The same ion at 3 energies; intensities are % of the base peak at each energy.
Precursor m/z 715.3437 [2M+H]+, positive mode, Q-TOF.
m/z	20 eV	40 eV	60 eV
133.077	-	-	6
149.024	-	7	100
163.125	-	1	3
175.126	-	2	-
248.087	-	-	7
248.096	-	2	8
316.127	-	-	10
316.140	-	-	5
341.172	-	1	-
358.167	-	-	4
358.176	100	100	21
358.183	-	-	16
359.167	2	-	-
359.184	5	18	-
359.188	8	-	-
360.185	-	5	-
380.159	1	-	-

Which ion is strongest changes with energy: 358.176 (C19H24N3O4+) at the low end, 149.024 (C8H5O3+) at the high end.
FORMULA: C19H23N3O4
SMILES: CC(C)n1cc(C2CN(C(=O)c3cccc4c3OCO4)CC2CO)cn1
NAME: [(3S,4R)-1-(1,3-dioxaindane-4-carbonyl)-4-[1-(propan-2-yl)-1H-pyrazol-4-yl]pyrrolidin-3-yl]methanol
